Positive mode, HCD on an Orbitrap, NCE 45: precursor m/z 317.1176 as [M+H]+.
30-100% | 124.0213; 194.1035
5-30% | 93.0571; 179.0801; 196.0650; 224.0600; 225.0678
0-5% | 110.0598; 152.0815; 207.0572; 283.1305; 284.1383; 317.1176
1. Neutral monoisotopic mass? 316.1106
2. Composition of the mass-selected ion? C14H17N6OS+
3. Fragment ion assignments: 225.0678 C8H11N5OS+, 224.0600 C8H10N5OS+, 207.0572 C8H9N5S+, 196.0650 C7H10N5S+, 194.1035 C8H12N5O+, 179.0801 C7H9N5O+, 124.0213 C6H6NS+, 93.0571 C6H7N+
4. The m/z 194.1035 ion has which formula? C8H12N5O+
5. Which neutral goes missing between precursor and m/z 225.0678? C6H6N
6. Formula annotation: C14H16N6OS
7. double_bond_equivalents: 10
8. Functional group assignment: methoxy, thioether, pyridine, pyrazole
9. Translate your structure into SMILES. COc1nn(C)cc1-c1nnc(SCc2ccccn2)n1C
